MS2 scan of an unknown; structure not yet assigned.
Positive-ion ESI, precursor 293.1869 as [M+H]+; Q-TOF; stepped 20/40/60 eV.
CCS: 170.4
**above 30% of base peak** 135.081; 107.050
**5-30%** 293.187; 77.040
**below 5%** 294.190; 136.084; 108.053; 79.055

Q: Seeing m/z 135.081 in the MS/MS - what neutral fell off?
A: C7H14N2O2
Q: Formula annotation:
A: C16H24N2O3
Q: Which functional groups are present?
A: carboxylic acid, tertiary amine, benzene ring
Q: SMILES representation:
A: CCOc1ccc(CN2CCCN(CC(=O)O)CC2)cc1
